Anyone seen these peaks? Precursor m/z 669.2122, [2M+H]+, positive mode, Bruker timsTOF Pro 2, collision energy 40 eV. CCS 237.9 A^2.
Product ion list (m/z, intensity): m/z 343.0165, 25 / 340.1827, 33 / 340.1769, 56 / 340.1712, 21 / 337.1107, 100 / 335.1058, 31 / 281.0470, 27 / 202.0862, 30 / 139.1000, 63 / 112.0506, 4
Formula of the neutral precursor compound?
C16H19ClN4S
Report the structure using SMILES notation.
Clc1ccc(Cc2nnc(N3CCC4CCC(C3)N4)s2)cc1
